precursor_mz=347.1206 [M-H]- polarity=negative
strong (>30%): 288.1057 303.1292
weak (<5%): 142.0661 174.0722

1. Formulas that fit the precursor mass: C23H21ClO (-0.6 ppm), C21H17FN2O2 (+1.4 ppm), C14H25N2O4PS (+1.8 ppm); 44 CHNOPSFCl formulas within 5 ppm
2. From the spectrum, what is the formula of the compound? C21H17FN2O2
3. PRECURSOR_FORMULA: C21H16FN2O2-
4. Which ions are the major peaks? 303.1292 C20H16FN2-
5. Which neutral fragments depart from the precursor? CO2 (carbon dioxide) to 303.1292
6. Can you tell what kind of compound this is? Organoheterocyclic compounds > Indoles and derivatives > Indolyl carboxylic acids and derivatives
7. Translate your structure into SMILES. Cc1c(Cc2ccc3ccccc3n2)c2cc(F)ccc2n1CC(=O)O
8. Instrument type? Orbitrap ID-X
9. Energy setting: NCE 30%
